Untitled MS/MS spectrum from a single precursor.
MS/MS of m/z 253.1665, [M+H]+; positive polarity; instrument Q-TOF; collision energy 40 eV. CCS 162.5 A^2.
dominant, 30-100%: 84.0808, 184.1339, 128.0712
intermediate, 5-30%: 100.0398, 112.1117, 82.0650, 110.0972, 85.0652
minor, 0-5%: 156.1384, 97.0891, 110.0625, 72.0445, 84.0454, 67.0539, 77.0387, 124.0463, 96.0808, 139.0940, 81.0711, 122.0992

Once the [M+H]+ adduct is accounted for, M = 253.1665 - 1.0073 = 252.1592 Da.
Q: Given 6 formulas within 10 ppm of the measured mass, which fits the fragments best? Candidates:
C9H21FN4O3 -2.2 ppm, 40%
C12H20N4O2 +2.4 ppm, 99%
C10H25N2O3P -4.2 ppm, 38%
C7H21ClN8 +5.8 ppm, 38%
C11H24O6 +7.7 ppm, 0%
C12H20N4O2 accounts for the largest share of fragment intensity and is selected (+2.4 ppm, RDBE 5).
What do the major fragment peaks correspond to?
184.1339 C10H18NO2+, loss of C2H3N3
128.0712 C6H10NO2+, loss of C6H11N3
112.1117 C7H14N+, loss of C5H7N3O2
110.0972 C7H12N+, loss of C5H9N3O2
85.0652 C5H9O+, loss of C7H12N4O
84.0808 C5H10N+, loss of C7H11N3O2; tetrahydropyridinium (piperidine type)
82.0650 C5H8N+, loss of C7H13N3O2
Hence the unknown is C(C)OC1CCN(C(=O)CCn2ccnn2)CC1, corresponding to C12H20N4O2.
